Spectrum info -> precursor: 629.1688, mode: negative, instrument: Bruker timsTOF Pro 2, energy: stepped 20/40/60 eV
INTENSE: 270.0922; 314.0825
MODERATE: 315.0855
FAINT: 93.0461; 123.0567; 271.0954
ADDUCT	[2M-H]-
FORMULA	C12H17N3O5S
FRAGMENTS	123.0567 C6H7N2O-
RDBE	6
GROUPS	carboxylic acid; sulfonamide; piperidine; pyrazole
SMILES	c1(S(=O)(=O)N2CCCC(C(=O)O)C2)cnn2c1OCCC2
